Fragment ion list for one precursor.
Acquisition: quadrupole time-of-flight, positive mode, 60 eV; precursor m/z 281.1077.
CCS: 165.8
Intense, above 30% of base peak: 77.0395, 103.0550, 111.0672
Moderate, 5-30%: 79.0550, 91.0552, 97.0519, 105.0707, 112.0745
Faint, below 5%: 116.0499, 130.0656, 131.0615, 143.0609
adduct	[M+H]+
precursor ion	C12H17N4O2S+
fragments	111.0672 C4H7N4+, 103.0550 C8H7+, 77.0395 C6H5+
formula	C12H16N4O2S
rdbe	7
groups	sulfonamide; benzene ring
smiles	CCc1n[nH]c(NS(=O)(=O)c2cc(C)ccc2C)n1
